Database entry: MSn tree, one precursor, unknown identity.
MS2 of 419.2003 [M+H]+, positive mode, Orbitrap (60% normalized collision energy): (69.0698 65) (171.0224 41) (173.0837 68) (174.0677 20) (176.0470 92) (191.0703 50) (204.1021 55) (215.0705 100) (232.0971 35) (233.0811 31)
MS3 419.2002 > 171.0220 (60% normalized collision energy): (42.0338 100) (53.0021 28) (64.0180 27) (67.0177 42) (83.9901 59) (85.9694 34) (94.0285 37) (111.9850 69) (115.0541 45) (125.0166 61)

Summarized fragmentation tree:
C22H31N2O4S+ -(C16H24O2)-> C6H7N2O2S+
{"formula": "C22H30N2O4S", "smiles": "COc1ccc(OC)c(C2NC(=S)NC(C)=C2C(=O)OC2CCC(C)C(C)C2)c1"}
